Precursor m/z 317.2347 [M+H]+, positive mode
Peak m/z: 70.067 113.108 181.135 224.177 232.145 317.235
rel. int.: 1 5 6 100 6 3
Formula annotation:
C18H28N4O
Annotate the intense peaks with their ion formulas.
232.145 C13H18N3O+; 224.177 C12H22N3O+; 181.135 C10H17N2O+; 113.108 C6H13N2+
Functional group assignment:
tertiary amine, urea, pyridine, piperidine
Give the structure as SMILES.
C1CCC1CNC(=O)NC1CCN(CCc2ccncc2)CC1
Can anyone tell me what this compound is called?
3-(cyclobutylmethyl)-1-{1-[2-(pyridin-4-yl)ethyl]piperidin-4-yl}urea
Instrument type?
Bruker timsTOF Pro 2
Which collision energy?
20 eV
Collision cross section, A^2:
178.9
